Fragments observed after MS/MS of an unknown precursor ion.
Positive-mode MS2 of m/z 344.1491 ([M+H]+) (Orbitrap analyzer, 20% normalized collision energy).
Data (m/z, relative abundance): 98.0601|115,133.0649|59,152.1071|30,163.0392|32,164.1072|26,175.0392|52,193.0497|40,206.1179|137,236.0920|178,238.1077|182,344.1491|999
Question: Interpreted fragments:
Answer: 238.1077 C12H16NO4+; 236.0920 C12H14NO4+; 206.1179 C12H16NO2+; 133.0649 C9H9O+; 98.0601 C5H8NO+
Question: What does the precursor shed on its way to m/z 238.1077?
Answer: C7H6O
Question: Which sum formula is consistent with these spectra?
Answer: C19H21NO5
Question: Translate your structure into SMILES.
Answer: O=C(O)c1ccc(OCC(O)CN2CCOc3ccccc3C2)cc1
